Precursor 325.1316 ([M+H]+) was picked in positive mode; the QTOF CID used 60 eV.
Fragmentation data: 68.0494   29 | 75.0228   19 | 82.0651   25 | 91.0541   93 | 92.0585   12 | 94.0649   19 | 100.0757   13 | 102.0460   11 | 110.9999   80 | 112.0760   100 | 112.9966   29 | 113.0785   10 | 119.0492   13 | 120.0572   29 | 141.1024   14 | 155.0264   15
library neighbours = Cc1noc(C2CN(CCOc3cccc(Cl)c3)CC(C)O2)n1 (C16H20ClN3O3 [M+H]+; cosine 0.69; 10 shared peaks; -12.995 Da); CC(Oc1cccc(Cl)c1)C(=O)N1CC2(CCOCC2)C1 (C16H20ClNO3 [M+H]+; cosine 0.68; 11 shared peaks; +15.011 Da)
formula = C16H21ClN2O3
fragments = 112.0760 C6H10NO+; 110.9999 C6H4Cl+; 91.0541 C7H7+
smiles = CC(Oc1cccc(Cl)c1)C(=O)N1CC2OCCN(C)C2C1
